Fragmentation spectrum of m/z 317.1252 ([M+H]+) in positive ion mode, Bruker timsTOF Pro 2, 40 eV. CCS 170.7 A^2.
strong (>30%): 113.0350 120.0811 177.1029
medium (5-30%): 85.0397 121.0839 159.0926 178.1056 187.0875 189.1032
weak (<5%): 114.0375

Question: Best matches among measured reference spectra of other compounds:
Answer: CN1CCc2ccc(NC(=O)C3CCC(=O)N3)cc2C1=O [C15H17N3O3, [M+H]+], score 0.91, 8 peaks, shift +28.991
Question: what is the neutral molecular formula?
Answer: C15H16N4O4
Question: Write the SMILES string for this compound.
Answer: CN1CCc2ccc(NC(=O)CN3CC(=O)NC3=O)cc2C1=O
Question: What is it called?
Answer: 2-(2,4-dioxoimidazolidin-1-yl)-N-(2-methyl-1-oxo-1,2,3,4-tetrahydroisoquinolin-7-yl)acetamide
